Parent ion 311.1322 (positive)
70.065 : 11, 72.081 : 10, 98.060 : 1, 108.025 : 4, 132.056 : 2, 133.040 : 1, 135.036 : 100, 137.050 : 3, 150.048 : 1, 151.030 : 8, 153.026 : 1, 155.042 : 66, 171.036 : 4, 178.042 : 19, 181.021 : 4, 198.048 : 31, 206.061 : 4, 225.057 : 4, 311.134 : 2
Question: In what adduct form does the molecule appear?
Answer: [M+H]+
Question: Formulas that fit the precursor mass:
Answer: C14H16F2N4O2 (+2.6 ppm), C13H21ClF2N2O2 (-3.3 ppm), C9H19FN6O3S (+8.3 ppm); 37 CHNOPSFCl formulas within 10 ppm
Question: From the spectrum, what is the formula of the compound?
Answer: C14H16F2N4O2
Question: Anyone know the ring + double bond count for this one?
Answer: 8
Question: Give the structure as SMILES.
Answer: c1cc(C(F)F)ncc1-c1noc(C(NC(C)=O)C(C)C)n1
Question: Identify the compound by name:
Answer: N-[(1R)-1-{3-[6-(difluoromethyl)pyridin-3-yl]-1,2,4-oxadiazol-5-yl}-2-methylpropyl]acetamide
Question: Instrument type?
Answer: Bruker timsTOF Pro 2
Question: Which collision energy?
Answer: 40 eV
Question: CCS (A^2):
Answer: 178.2
